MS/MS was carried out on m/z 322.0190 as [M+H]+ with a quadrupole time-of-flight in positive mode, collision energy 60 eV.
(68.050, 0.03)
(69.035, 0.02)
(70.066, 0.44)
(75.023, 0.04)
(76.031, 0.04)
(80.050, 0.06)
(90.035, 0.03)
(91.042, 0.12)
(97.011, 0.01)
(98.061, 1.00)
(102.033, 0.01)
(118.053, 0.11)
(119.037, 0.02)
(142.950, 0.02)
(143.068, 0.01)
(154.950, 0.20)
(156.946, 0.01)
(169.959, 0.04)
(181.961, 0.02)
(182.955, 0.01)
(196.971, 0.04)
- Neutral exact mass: 321.0113
- Anyone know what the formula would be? C13H12BrN3O2
- Give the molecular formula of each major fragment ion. 154.950 C6H4Br+, 118.053 C7H6N2+, 98.061 C5H8NO+, 80.050 C5H6N+, 70.066 C4H8N+
- What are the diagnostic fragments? 70.066 = pyrrolinium (proline/pyrrolidine immonium)
- Functional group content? lactam, benzene ring, aryl bromide
- Compound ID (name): 4-[3-(2-bromophenyl)-1,2,4-oxadiazol-5-yl]-1-methylpyrrolidin-2-one
- Output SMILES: CN1CC(c2nc(-c3ccccc3Br)no2)CC1=O
